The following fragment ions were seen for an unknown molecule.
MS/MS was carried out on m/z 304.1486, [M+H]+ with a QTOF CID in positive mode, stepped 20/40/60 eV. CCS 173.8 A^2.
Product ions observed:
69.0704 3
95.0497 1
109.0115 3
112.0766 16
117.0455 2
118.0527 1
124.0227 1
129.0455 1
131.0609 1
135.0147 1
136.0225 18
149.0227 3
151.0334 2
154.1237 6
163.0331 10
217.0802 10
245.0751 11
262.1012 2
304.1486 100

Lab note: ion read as [M+H]+, so M = 304.1486 - 1.0073 = 303.1413 Da.
Entry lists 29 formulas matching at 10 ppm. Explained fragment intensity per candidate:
C13H22FN3O2S -1.2 ppm, 56%
C16H21N3OS +2.6 ppm, 93%
C15H23ClFNO2 +3.9 ppm, 64%
C14H23FNO3P +4.5 ppm, 64%
C9H18FN9S +7.7 ppm, 71%
The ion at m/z 112.0766 discriminates the candidates: C16H21N3OS gives C6H10NO+, while C9H18FN9S offers no subformula.
The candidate C16H21N3OS wins on explained fragment intensity; error +2.6 ppm, RDBE 8.
Working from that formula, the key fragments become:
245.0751 C13H13N2OS+, loss of C3H9N
217.0802 C12H13N2S+, loss of C4H9NO
163.0331 C8H7N2S+, loss of C8H15NO
154.1237 C9H16NO+, loss of C7H6N2S
136.0225 C7H6NS+, loss of C9H16N2O
112.0766 C6H10NO+, loss of C10H12N2S
69.0704 C5H9+, loss of C11H13N3OS
Cleaved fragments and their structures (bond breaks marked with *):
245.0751 *C(=O)C1CCN(c2snc3ccccc23)CC1
217.0802 *C1CCN(c2snc3ccccc23)CC1
154.1237 *CCC(CC*)C(=O)NC(C)C
136.0225 *c1snc2ccccc12
Formula C16H21N3OS - structure CC(C)NC(=O)C1CCN(c2snc3ccccc23)CC1.
